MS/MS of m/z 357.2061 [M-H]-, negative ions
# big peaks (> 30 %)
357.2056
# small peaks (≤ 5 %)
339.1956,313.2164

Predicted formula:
C22H30O4
Precursor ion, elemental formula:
C22H29O4-
Assign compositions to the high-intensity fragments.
313.2164 C21H29O2-
Identify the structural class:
Steroids and steroid derivatives / Androstane steroids
Predicted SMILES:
C1CC2(C)C(=CC1=O)C=CC1C2CCC2(C)C1CCC2(O)CCC(=O)O
Identify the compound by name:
Canrenoic acid
Instrument:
Orbitrap ID-X
Collision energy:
NCE 20%
